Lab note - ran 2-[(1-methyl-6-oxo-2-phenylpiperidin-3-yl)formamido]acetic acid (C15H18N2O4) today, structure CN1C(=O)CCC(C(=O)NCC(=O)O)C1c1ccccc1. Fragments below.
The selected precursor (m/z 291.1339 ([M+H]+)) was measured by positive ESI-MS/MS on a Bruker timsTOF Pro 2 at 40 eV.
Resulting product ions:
91.0546: 23%; 115.0549: 15%; 116.0624: 2%; 117.0709: 31%; 118.0650: 5%; 120.0814: 19%; 128.0628: 6%; 129.0705: 32%; 131.0503: 5%; 131.0863: 15%; 143.0501: 100%; 146.0972: 2%; 157.0655: 36%; 185.0603: 27%; 188.1076: 14%
CCS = 165.9
